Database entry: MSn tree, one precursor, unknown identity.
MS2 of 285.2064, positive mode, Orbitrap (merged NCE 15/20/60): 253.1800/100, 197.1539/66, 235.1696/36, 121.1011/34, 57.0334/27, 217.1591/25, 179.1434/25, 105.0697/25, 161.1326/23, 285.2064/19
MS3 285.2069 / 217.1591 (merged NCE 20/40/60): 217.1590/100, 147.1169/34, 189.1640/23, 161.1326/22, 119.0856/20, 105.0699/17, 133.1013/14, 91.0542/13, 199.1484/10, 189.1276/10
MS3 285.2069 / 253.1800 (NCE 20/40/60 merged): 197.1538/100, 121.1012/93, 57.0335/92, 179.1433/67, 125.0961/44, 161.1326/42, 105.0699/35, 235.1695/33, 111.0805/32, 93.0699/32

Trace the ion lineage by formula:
C16H29O4+, minus CH8O3 gives C15H21O+
C16H29O4+, minus CH4O gives C15H25O3+
adduct	[M+H]+
formula	C16H28O4
class	Organoheterocyclic compounds > Oxepanes
smiles	CCCCCCC1OC23OC1CCC2CCC(O)C3O
